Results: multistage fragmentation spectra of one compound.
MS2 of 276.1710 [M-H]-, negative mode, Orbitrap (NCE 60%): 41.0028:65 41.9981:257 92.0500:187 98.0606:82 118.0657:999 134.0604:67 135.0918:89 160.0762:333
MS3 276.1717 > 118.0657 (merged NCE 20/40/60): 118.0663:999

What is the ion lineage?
C15H22N3O2- -(C7H14N2O2)-> C8H8N-
Q: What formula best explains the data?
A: C15H23N3O2
Q: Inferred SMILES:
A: CNCCCC(=O)NC(C)c1cccc(NC(C)=O)c1
